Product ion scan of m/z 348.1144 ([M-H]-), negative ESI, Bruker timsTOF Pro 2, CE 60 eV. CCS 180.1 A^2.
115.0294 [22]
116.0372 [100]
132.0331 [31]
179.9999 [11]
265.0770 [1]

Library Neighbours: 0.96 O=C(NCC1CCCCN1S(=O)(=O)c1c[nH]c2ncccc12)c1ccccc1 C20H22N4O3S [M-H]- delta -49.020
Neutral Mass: 349.1209
Candidate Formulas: C15H19N5O3S (+2.3 ppm), C13H21FN3O5P (+4.0 ppm), C10H19F4N5O2S (+6.1 ppm); 78 CHNOPSFCl formulas within 10 ppm
Formula: C15H19N5O3S
Fragments: 115.0294 C7H3N2-
Groups: sulfonamide; urea; pyridine; piperazine
Smiles: O=C(NC1CC1)N1CCN(S(=O)(=O)c2c[nH]c3ncccc23)CC1
